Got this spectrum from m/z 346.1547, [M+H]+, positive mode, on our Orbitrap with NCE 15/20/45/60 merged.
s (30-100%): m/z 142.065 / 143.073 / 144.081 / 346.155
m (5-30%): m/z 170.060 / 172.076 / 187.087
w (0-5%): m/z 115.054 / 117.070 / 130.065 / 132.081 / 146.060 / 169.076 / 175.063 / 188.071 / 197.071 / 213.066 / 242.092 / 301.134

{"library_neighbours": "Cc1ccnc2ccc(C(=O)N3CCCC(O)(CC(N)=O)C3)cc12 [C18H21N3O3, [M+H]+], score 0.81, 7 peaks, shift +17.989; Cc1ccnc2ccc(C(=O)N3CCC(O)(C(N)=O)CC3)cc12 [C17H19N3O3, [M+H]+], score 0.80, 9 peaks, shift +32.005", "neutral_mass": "345.1477", "formula": "C21H19N3O2", "groups": "amide; benzene ring; pyridine", "smiles": "O=C(c1ccc2nccc(C)c2c1)N1Cc2ccccc2CC1C(N)=O"}
